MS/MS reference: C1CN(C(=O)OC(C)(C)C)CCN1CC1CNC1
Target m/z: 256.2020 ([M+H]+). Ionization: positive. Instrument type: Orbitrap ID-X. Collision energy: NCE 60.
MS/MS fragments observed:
**+++ (>30%)** 99.0916 143.0816 156.1495
**++ (5-30%)** 44.0495 56.0495 70.0651 72.0807 84.0682 97.0760 127.1230 141.0659 200.1395
